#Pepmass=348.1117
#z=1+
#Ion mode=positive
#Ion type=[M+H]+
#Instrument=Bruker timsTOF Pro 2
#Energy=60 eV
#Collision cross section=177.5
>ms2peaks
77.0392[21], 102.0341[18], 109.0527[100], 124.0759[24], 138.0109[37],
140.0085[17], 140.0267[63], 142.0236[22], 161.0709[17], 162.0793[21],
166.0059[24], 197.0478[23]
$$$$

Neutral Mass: 347.1037
Precursor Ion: C17H19ClN3O3+
Fragments: 166.0059 C8H5ClNO+; 140.0267 C7H7ClN+; 138.0109 C7H5ClN+
Diagnostic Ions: 77.0392 = phenyl
Formula: C17H18ClN3O3
Rdbe: 10
Groups: amide; methoxy; aniline nitrogen; benzene ring; aryl chloride
Smiles: CNC(=O)c1ccc(Cl)c(NCC(=O)Nc2ccccc2OC)c1
